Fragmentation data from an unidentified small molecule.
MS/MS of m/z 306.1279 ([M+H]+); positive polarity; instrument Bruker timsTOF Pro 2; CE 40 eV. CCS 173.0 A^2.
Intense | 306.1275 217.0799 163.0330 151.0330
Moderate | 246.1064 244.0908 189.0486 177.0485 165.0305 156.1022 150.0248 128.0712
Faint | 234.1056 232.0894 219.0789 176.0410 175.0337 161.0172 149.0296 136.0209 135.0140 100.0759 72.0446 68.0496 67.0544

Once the [M+H]+ adduct is accounted for, M = 306.1279 - 1.0073 = 305.1206 Da.
Candidates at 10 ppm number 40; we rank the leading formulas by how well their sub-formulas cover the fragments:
C15H19N3O2S +2.7 ppm, 94%
C14H21ClFNO3 +4.0 ppm, 94%
C8H16FN9OS +7.8 ppm, 90%
C10H17F2N7S -9.2 ppm, 83%
Parsimony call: C15H19N3O2S (+2.7 ppm, RDBE 8) beats C14H21ClFNO3, which covers the fragments equally but needs more heteroatom kinds.
The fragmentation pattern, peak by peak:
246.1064 C13H16N3S+, loss of C2H4O2
244.0908 C13H14N3S+, loss of C2H6O2
217.0799 C12H13N2S+, loss of C3H7NO2
163.0330 C8H7N2S+, loss of C7H13NO2
151.0330 C7H7N2S+, loss of C8H13NO2
Which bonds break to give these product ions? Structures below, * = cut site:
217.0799 *CCC(CC*)Nc1ccnc2ccsc12
163.0330 *C(*)Nc1ccnc2ccsc12
151.0330 *Nc1ccnc2ccsc12
Taken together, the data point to 2-methoxy-1-[4-({thieno[3,2-b]pyridin-7-yl}amino)piperidin-1-yl]ethan-1-one (C15H19N3O2S; COCC(=O)N1CCC(Nc2ccnc3ccsc23)CC1).
